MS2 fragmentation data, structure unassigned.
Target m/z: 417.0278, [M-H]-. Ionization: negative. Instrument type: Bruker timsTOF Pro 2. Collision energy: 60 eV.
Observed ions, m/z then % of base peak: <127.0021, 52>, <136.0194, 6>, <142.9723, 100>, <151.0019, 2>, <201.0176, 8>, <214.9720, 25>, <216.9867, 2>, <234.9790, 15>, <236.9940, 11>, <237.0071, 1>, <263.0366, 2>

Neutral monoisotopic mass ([M-H]-): 417.0278 + 1.0073 = 418.0351 Da
Formula: C20H13ClF2N2O2S, -0.9 ppm, RDBE 14 (one of 318 candidates at 10 ppm).
Key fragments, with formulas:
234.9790 C12H5ClFS-, loss of C8H7FN2O2
201.0176 C12H6FS-, loss of C8H6ClFN2O2
127.0021 C6H4FS-, loss of C14H8ClFN2O2
Pieces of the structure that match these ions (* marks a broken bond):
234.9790 *c1c(F)cccc1Sc1ccc(Cl)cc1
201.0176 *c1ccc(Sc2cccc(F)c2*)cc1
127.0021 *Sc1cccc(F)c1*
ID: NC(=O)c1cc(NC(=O)c2c(F)cccc2Sc2ccc(Cl)cc2)ccc1F  FORMULA: C20H13ClF2N2O2S
